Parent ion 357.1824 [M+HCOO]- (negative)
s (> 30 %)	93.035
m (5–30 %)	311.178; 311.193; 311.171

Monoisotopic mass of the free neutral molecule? 312.1838
What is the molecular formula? C19H24N2O2
Major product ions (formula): 311.178 C19H23N2O2-, 93.035 C6H5O-
What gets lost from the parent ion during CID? CH2O2 (formic acid from the adduct) to 311.178
Structure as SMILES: CC(CCc1ccccc1)NC(=O)NCCOc1ccccc1
Which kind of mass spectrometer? Bruker timsTOF Pro 2
Energy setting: 20 eV
Collision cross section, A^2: 196.2
